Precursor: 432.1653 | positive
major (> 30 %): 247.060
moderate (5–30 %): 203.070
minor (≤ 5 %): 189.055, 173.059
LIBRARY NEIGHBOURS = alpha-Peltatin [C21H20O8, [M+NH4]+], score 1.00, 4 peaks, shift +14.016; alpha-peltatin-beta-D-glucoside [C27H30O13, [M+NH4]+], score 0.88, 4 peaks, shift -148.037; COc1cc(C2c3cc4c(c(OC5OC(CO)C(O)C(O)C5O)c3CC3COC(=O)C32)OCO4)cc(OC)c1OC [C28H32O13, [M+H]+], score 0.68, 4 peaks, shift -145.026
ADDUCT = [M+NH4]+
CANDIDATE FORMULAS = C22H22O8 (0.0 ppm), C19H23FO9 (-2.7 ppm), C23H23FO4S (+3.3 ppm); 101 CHNOPSFCl formulas within 5 ppm
FORMULA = C22H22O8
FRAGMENTS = 247.060 C13H11O5+; 203.070 C12H11O3+
NP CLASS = Shikimates and Phenylpropanoids; Lignans; Arylnaphthalene and aryltetralin lignans
GROUPS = lactone, phenol, methoxy, benzene ring
SMILES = COc1cc(C2c3cc4c(c(O)c3CC3COC(=O)C32)OCO4)cc(OC)c1OC
NAME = beta-Peltatin
INSTRUMENT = Orbitrap ID-X
COLLISION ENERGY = 20% (normalized)
